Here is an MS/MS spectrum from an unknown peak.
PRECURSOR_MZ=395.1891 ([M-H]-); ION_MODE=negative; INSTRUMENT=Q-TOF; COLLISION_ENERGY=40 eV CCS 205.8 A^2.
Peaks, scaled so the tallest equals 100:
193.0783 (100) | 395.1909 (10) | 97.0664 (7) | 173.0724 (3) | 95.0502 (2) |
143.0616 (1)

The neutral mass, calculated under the [M-H]- assumption, is 395.1891 + 1.0073 = 396.1964 Da.
Formula: C22H25FN4O2, +0.6 ppm, RDBE 12 (one of 80 candidates at 10 ppm).
Annotated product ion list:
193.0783 C10H10FN2O-, loss of C12H14N2O
173.0724 C10H9N2O-, loss of C12H15FN2O
97.0664 C6H9O-, loss of C16H15FN4O
Give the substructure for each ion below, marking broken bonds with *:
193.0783 *Nc1ccc(F)c(N2CCCC2=O)c1
173.0724 *Nc1ccc(*)c(N2CCCC2=O)c1
The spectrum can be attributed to N-[4-fluoro-3-(2-oxopyrrolidin-1-yl)phenyl]-1-[(pyridin-3-yl)methyl]piperidine-2-carboxamide, C22H25FN4O2, O=C(Nc1ccc(F)c(N2CCCC2=O)c1)C1CCCCN1Cc1cccnc1.
